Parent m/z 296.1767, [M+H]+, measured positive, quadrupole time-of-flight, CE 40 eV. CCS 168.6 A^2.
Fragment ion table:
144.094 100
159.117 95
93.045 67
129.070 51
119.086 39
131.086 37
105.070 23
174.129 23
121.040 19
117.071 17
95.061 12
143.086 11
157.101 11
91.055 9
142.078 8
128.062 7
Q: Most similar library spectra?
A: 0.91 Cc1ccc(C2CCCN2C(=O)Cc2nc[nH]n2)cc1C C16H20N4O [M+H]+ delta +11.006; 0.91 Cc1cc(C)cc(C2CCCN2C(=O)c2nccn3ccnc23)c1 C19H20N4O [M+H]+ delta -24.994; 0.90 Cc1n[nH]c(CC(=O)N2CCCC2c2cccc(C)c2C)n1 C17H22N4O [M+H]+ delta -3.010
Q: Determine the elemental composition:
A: C18H21N3O
Q: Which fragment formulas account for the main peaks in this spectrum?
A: 159.117 C12H15+, 144.094 C11H12+, 93.045 C5H5N2+
Q: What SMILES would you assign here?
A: Cc1ccc(C2CCCN2C(=O)c2nccnc2C)cc1C
Q: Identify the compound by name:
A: 2-[2-(3,4-dimethylphenyl)pyrrolidine-1-carbonyl]-3-methylpyrazine
